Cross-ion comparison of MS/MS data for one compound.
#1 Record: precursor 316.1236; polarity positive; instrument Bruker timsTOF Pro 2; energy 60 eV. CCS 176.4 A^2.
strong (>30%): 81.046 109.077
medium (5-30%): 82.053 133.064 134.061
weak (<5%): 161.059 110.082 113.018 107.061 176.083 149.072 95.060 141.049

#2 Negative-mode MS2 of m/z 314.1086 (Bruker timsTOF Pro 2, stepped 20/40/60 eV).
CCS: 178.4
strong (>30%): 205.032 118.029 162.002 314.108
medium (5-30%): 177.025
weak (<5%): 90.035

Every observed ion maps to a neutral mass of 315.1163 from 316.1236 as [M+H]+; 315.1159 from 314.1086 as [M-H]-.
Identify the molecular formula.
C15H17N5OS
Write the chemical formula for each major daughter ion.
from the [M+H]+ precursor, 161.059 C8H7N3O+; 109.077 C6H9N2+; 81.046 C4H5N2+
What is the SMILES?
CCn1ccnc1CSc1nnc(-c2ccc(OC)cc2)[nH]1
